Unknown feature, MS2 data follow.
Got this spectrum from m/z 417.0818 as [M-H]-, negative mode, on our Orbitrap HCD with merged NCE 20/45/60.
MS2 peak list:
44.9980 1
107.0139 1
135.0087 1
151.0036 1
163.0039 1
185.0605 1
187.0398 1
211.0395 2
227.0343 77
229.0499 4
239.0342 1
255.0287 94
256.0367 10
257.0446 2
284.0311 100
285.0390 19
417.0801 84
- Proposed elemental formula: C20H18O10
- State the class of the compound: Phenylpropanoids and polyketides > Flavonoids > Flavonoid glycosides
- Elucidated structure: O=c1c(OC2OCC(O)C(O)C2O)c(-c2ccc(O)cc2)oc2cc(O)cc(O)c12
